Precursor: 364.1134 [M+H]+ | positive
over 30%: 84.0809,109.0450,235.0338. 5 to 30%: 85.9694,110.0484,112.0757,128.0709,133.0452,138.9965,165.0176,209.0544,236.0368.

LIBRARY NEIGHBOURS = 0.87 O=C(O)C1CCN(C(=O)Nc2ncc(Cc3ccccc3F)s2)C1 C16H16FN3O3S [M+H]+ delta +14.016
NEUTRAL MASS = 363.1053
CANDIDATE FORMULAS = C17H18FN3O3S (+2.3 ppm), C12H21N5O4S2 (+7.2 ppm), C16H17F4NO4 (-8.9 ppm); 105 CHNOPSFCl formulas within 10 ppm
FORMULA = C17H18FN3O3S
FRAGMENTS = 235.0338 C11H8FN2OS+, 209.0544 C10H10FN2S+, 128.0709 C6H10NO2+, 109.0450 C7H6F+, 84.0809 C5H10N+
SMILES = O=C(O)C1CCCN(C(=O)Nc2ncc(Cc3ccc(F)cc3)s2)C1
INSTRUMENT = Bruker timsTOF Pro 2
COLLISION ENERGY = 60 eV
CCS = 185.6
